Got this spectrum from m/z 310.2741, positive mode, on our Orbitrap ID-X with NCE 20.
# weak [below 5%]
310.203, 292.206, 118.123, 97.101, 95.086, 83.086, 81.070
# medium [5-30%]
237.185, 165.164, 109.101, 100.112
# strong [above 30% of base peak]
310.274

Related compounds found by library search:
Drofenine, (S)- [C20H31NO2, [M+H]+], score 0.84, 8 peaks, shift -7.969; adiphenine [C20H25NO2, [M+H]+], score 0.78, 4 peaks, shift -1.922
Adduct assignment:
[M+H]+
Formulas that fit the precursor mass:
C19H35NO2 (+0.1 ppm)
What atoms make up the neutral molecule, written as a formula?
C19H35NO2
Chemical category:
Organic acids and derivatives > Carboxylic acids and derivatives > Carboxylic acid derivatives
What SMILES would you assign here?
CCN(CC)CCOC(=O)C1(C2CCCCC2)CCCCC1
Q: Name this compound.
dicyclomine
